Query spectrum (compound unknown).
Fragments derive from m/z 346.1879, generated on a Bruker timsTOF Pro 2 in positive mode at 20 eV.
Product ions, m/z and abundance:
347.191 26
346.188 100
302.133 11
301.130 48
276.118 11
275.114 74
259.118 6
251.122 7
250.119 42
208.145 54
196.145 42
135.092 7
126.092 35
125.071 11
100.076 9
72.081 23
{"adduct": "[M+H]+", "neutral_mass": "345.1801", "precursor_ion": "C17H24N5O3+", "fragments": "301.130 C15H17N4O3+, 275.114 C13H15N4O3+, 208.145 C11H18N3O+", "neutral_losses": "C2H7N (dimethylamine or ethylamine) to 301.130", "diagnostic_ions": "100.076 = methylene-morpholinium", "formula": "C17H23N5O3", "rdbe": "9", "groups": "amide, tertiary amine, pyridine, morpholine, pyrazole", "smiles": "CCN1CCOC(CNC(=O)c2cc[nH]c(=O)c2)C1c1ccnn1C", "name": "N-{[(2S,3S)-4-ethyl-3-(1-methyl-1H-pyrazol-5-yl)morpholin-2-yl]methyl}-2-oxo-1,2-dihydropyridine-4-carboxamide"}
